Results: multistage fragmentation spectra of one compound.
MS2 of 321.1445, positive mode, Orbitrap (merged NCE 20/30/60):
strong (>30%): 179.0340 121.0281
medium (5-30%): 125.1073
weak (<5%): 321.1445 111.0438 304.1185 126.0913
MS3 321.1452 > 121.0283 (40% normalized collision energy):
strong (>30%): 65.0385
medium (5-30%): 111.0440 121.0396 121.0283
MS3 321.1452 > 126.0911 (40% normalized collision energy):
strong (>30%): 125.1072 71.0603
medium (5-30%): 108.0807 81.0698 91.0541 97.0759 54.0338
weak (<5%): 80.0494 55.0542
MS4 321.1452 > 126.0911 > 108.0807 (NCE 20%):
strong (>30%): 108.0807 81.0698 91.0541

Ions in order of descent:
C16H21N2O5+ -(C9H16N2O3)-> C7H5O2+
C16H21N2O5+ -(C9H9NO4)-> C7H12NO+ -(H2O)-> C7H10N+
ADDUCT: [M+H]+
FORMULA: C16H20N2O5
SMILES: NC(=O)C1CCCC(NC(=O)c2ccc(OCC(=O)O)cc2)C1
